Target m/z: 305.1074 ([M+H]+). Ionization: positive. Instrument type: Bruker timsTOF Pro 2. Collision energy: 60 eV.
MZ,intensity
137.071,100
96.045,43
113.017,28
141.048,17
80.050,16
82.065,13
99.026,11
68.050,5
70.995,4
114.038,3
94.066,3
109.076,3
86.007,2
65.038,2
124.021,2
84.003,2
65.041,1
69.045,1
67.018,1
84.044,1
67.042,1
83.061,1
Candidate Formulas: C11H23ClFO4P (-1.7 ppm), C14H16N4O2S (+2.4 ppm), C8H19Cl2FN6O (+6.5 ppm), C16H14F2N2O2 (-7.3 ppm), C18H18ClFO (-9.5 ppm); 50 CHNOPSFCl formulas within 10 ppm
Formula: C14H16N4O2S
Smiles: Cc1nc(C)c(CC(=O)Nc2nc(C3CC3)cs2)c(=O)[nH]1
